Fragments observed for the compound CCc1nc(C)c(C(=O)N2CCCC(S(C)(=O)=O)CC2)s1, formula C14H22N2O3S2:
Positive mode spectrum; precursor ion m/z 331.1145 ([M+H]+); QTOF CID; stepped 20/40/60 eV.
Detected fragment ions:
70.995|0.034 = C3H3S+
72.003|0.030 = C3H4S+
98.097|0.133 = C6H12N+
126.037|0.150 = C6H8NS+
127.045|0.223 = C6H9NS+
140.053|0.025 = C7H10NS+
141.061|0.189 = C7H11NS+
154.032|0.272 = C7H8NOS+
154.069|0.070
169.081|0.024 = C8H13N2S+
183.096|0.057 = C9H15N2S+
251.122|0.282 = C13H19N2OS+
331.115|1.000 = C14H23N2O3S2+
CCS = 173.9
